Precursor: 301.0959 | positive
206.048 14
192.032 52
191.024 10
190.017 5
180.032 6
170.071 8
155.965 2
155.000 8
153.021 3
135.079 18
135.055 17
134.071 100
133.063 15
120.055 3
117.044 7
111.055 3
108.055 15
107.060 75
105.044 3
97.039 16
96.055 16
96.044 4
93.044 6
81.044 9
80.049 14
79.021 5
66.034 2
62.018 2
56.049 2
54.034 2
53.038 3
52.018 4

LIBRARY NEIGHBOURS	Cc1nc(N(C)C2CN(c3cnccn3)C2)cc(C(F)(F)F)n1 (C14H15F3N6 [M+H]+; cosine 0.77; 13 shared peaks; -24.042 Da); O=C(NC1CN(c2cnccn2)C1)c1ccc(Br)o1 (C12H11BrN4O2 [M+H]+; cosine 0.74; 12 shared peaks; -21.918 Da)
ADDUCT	[M+H]+
FORMULA	C14H13ClN6
SMILES	CN(c1ncc(C#N)cc1Cl)C1CN(c2cnccn2)C1
INSTRUMENT	Orbitrap ID-X
COLLISION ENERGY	60% (normalized)
